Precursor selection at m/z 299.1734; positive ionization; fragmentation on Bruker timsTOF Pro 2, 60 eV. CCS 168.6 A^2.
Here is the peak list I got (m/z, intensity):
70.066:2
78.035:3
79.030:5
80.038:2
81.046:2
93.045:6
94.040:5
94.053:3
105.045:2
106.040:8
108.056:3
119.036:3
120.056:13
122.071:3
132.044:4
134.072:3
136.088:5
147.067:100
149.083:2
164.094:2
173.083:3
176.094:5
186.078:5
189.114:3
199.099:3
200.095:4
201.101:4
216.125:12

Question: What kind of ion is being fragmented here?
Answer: [M+H]+
Question: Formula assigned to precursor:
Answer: C14H19N8+
Question: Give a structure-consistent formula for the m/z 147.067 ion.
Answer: C7H7N4+
Question: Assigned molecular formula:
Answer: C14H18N8
Question: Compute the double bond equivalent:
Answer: 10
Question: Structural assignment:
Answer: n1ncn(C)c1C1CCCN1c1nc(C)nc2c1cnn2C
